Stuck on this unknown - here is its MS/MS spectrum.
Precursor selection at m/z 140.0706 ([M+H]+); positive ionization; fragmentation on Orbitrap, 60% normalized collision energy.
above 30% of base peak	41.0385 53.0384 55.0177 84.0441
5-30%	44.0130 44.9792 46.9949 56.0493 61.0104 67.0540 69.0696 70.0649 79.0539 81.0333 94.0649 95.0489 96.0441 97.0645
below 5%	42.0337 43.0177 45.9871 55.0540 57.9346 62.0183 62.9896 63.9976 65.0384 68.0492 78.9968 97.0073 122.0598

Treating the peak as [M+H]+ leaves a neutral of 140.0706 - 1.0073 = 139.0633 Da.
Only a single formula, C7H9NO2, lies within 5 ppm of the measured mass (0.0 ppm, RDBE 4).
So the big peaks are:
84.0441 C4H6NO+, loss of C3H4O
56.0493 C3H6N+, loss of C4H4O2
55.0177 C3H3O+, loss of C4H7NO
53.0384 C4H5+, loss of C3H5NO2
41.0385 C3H5+, loss of C4H5NO2
It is Rolziracetam, C7H9NO2; SMILES string O=C1CCC2CCC(=O)N12.
